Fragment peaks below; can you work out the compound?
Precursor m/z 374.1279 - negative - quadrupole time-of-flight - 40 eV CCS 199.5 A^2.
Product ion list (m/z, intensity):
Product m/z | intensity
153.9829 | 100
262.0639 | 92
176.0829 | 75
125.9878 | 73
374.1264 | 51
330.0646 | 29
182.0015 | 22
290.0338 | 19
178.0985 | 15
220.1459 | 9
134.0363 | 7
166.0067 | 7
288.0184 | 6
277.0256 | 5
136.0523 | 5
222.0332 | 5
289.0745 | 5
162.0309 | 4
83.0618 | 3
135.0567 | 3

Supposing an [M-H]- ion, M works out to 374.1279 + 1.0073 = 375.1352 Da.
Of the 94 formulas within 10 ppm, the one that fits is C19H22ClN3O3 (+0.6 ppm, RDBE 10).
Main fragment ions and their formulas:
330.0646 C16H13ClN3O3-, loss of C3H8
290.0338 C13H9ClN3O3-, loss of C6H12
262.0639 C14H13ClNO2-, loss of C5H8N2O
182.0015 C8H5ClNO2-, loss of C11H16N2O
176.0829 C9H10N3O-, loss of C10H11ClO2
Matched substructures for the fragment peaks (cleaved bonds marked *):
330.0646 *c1noc(C23CCCC2CN(C(=O)c2ccc(O)c(Cl)c2)C3)n1
262.0639 *C12CCCC1CN(C(=O)c1ccc(O)c(Cl)c1)C2
176.0829 *c1noc(C23CCCC2CN(*)C3)n1
These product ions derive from CC(C)c1noc(C23CCCC2CN(C(=O)c2ccc(O)c(Cl)c2)C3)n1, molecular formula C19H22ClN3O3.
